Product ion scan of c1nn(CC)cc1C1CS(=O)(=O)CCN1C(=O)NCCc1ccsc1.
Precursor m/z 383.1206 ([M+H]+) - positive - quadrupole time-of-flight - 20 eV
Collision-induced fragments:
97.076[0.502] C5H9N2+, 111.027[0.032] C6H7S+, 123.092[0.047] C7H11N2+, 128.053[0.026] C6H10NS+, 134.028[0.743] C4H8NO2S+, 136.023[0.039] C7H6NS+, 154.033[0.391] C7H8NOS+, 156.029[0.027], 230.097[1.000] C9H16N3O2S+, 232.092[0.051], 256.076[0.133] C10H14N3O3S+, 383.121[0.767] C16H23N4O3S2+
Ion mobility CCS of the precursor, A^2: 187.4
